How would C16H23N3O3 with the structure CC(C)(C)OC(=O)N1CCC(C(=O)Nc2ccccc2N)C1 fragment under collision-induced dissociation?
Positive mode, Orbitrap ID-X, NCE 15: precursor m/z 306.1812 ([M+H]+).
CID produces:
176.0931 = 2; 188.1181 = 36 C11H14N3+; 206.1287 = 51 C11H16N3O+; 232.1081 = 29 C12H14N3O2+; 250.1186 = 100 C12H16N3O3+
